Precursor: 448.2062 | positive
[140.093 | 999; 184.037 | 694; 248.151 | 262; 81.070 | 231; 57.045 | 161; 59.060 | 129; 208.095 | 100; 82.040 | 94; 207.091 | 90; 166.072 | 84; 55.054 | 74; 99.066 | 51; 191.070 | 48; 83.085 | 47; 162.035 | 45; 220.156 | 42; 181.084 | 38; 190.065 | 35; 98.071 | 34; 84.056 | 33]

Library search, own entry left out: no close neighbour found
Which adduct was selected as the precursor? [M+H]+
Candidate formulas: C18H37Cl2FN3O2P (+1.1 ppm), C21H24F3N7O (-1.2 ppm), C17H36Cl2FN5OS (-2.8 ppm); 75 CHNOPSFCl formulas within 5 ppm
Elemental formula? C21H24F3N7O
What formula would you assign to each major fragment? 248.151 C12H18N5O+; 220.156 C11H18N5+; 207.091 C14H11N2+; 184.037 C9H5F3N+; 140.093 C5H10N5+; 83.085 C6H11+; 81.070 C6H9+; 55.054 C4H7+
What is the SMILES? CNc1nc(C)nc(NC2CCCC(C(=O)NCc3ccc(C#N)cc3C(F)(F)F)C2)n1
Instrument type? Orbitrap ID-X
Energy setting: NCE 60%
